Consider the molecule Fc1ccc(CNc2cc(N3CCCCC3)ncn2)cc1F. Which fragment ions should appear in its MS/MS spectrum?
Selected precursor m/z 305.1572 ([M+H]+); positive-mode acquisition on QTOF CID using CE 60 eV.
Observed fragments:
High	127.0361 [C7H5F2+]
Mid	101.0208,107.0303 [C7H4F+],149.0832 [C7H9N4+]
Low	77.0399 [C6H5+],84.0817 [C5H10N+],122.0724 [C6H8N3+],177.1146 [C9H13N4+]
